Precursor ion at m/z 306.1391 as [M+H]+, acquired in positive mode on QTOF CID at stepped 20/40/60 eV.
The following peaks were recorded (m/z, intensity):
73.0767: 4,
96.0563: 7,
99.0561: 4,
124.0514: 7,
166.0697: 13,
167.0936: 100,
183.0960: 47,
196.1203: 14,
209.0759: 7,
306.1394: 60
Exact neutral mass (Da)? 305.1310
Ion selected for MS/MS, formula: C14H20N5OS+
Annotate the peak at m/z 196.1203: C8H14N5O+
Neutral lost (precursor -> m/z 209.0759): C4H7N3
MolecularFormula: C14H19N5OS
Which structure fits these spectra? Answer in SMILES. Cn1cc(NC(=O)NCCN2CCc3sccc3C2)cn1
